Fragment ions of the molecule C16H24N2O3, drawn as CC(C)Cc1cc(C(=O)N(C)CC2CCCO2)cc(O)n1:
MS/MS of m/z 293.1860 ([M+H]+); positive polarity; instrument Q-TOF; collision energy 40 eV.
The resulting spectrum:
ProductMz	rel_int %
94.029	100
178.087	80
209.129	46
150.092	40
196.097	20
107.086	18
108.045	18
84.081	13
122.097	12
91.055	10
105.070	9
166.075	9
152.107	6
79.055	6
98.097	6
136.040	6
Ion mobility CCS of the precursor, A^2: 175.1
